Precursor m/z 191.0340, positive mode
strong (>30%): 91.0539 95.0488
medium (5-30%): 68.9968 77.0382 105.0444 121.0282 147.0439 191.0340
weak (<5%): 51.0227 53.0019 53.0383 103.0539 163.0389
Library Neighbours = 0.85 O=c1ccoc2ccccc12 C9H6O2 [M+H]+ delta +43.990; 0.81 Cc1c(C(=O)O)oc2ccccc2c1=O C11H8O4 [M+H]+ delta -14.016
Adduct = [M+H]+
Neutral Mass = 190.0266
Formula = C10H6O4
Fragments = 147.0439 C9H7O2+, 103.0539 C8H7+, 77.0382 C6H5+
Neutral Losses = CO2 (carbon dioxide) to 147.0439
Rdbe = 8
Class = Benzopyrans / 1-benzopyrans
Smiles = O=C(O)c1cc(=O)c2ccccc2o1
Name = chromocarb
Instrument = Orbitrap ID-X
Collision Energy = NCE 45
